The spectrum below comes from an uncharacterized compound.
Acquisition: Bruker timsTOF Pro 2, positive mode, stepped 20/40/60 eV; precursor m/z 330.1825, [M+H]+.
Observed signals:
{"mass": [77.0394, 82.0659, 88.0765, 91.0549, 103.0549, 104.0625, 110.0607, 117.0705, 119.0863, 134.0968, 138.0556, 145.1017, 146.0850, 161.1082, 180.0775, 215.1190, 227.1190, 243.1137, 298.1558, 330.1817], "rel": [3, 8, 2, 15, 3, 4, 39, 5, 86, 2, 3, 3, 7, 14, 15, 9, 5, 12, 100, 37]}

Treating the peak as [M+H]+ leaves a neutral of 330.1825 - 1.0073 = 329.1752 Da.
Even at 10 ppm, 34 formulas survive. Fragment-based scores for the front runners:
C18H23N3O3 +3.9 ppm, 100%
C13H24ClN7O +6.5 ppm, 97%
C12H24N7O2P +7.0 ppm, 100%
C11H20FN9O2 +8.6 ppm, 100%
Parsimony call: C18H23N3O3 (+3.9 ppm, RDBE 9) beats C12H24N7O2P, which covers the fragments equally but needs more heteroatom kinds.
Which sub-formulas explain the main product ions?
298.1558 C17H20N3O2+, loss of methanol (CH4O)
243.1137 C14H15N2O2+, loss of C4H9NO
180.0775 C8H10N3O2+, loss of C10H14O
161.1082 C10H13N2+, loss of C8H11NO3
119.0863 C9H11+, loss of C9H13N3O3
110.0607 C6H8NO+, loss of C12H16N2O2
91.0549 C7H7+, loss of C11H17N3O3; benzyl/tropylium
Give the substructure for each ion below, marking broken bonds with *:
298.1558 *CCN1CC(c2nc(Cc3cc(C)ccc3C)no2)CC1=O
243.1137 *C(=O)CC(*)c1nc(Cc2cc(C)ccc2C)no1
119.0863 *Cc1cc(C)ccc1C
110.0607 *CCN1CC(*)CC1=O
Top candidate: 4-{3-[(2,5-dimethylphenyl)methyl]-1,2,4-oxadiazol-5-yl}-1-(2-methoxyethyl)pyrrolidin-2-one, C18H23N3O3, SMILES COCCN1CC(c2nc(Cc3cc(C)ccc3C)no2)CC1=O
